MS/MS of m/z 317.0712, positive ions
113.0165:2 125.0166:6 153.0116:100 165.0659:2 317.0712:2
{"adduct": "[M+H]+", "formula": "C14H12N4O3S", "precursor_ion": "C14H13N4O3S+", "fragments": "153.0116 C6H5N2OS+; 125.0166 C5H5N2S+", "groups": "amide; thioether; benzene ring; pyrimidine", "smiles": "O=C(CSc1ncccn1)NN=Cc1ccc2c(c1)OCO2", "instrument": "Orbitrap ID-X", "collision_energy": "NCE 20%"}
